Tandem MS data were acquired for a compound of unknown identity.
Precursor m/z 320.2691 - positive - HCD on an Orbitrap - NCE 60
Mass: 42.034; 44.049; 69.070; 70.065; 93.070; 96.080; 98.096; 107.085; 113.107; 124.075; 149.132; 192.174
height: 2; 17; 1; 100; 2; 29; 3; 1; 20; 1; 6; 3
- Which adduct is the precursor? [M+H]+
- Elemental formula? C19H33N3O
- Structure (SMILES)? CN(CC12CC3CC(CC(C3)C1)C2)C(=O)CN1CCC(N)CC1
- Give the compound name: N-[(adamantan-1-yl)methyl]-2-(4-aminopiperidin-1-yl)-N-methylacetamide
